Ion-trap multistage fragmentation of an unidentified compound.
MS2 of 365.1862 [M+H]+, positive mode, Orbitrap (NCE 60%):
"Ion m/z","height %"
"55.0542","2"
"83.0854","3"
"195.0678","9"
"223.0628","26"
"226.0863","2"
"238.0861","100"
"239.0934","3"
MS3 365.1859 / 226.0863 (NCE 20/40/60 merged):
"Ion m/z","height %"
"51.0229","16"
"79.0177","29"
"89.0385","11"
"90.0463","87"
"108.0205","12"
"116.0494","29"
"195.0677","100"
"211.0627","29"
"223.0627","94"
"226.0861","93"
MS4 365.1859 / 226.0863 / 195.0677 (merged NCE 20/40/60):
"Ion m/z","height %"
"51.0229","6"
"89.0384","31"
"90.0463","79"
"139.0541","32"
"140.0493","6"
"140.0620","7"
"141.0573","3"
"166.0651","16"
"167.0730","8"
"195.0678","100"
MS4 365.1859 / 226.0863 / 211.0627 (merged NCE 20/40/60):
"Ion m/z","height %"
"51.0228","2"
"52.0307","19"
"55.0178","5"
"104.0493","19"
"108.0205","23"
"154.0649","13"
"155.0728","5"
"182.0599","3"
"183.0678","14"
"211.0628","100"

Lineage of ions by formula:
C22H25N2O3+, minus C8H13NO gives C14H12NO2+, minus CH3O gives C13H9NO+
C22H25N2O3+, minus C8H13NO gives C14H12NO2+, minus CH3 gives C13H9NO2+
FORMULA	C22H24N2O3
NAME	N-[4-(5-methoxy-1,3-benzoxazol-2-yl)benzyl]cyclohexanecarboxamide
SMILES	COc1ccc2oc(-c3ccc(CNC(=O)C4CCCCC4)cc3)nc2c1
